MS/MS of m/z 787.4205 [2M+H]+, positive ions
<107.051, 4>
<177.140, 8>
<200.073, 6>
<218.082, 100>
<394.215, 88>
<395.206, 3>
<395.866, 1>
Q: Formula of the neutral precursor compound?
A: C23H27N3O3
Q: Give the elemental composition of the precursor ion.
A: C46H55N6O6+
Q: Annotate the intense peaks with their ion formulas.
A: 218.082 C12H12NO3+; 177.140 C11H17N2+
Q: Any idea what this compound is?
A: 1-[(4-{[4-(3-methylphenyl)piperazin-1-yl]methyl}phenyl)carbamoyl]cyclopropane-1-carboxylic acid
Q: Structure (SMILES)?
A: c1(CN2CCN(c3cccc(C)c3)CC2)ccc(NC(=O)C2(C(=O)O)CC2)cc1
Q: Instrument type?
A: Bruker timsTOF Pro 2
Q: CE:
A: stepped 20/40/60 eV
Q: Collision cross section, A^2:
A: 283.7
